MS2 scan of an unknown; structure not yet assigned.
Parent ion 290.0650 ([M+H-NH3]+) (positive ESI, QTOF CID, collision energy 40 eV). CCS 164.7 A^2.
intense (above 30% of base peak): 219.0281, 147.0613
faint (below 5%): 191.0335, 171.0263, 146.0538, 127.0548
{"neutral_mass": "306.0838", "formula": "C15H15FN2O2S", "rdbe": "9", "groups": "amide; benzene ring; thiophene; aryl fluoride", "smiles": "C(N)(=O)CN(C)C(=O)c1cc(C)c(-c2ccc(F)cc2)s1", "name": "2-{1-[5-(4-fluorophenyl)-4-methylthiophen-2-yl]-N-methylformamido}acetamide"}
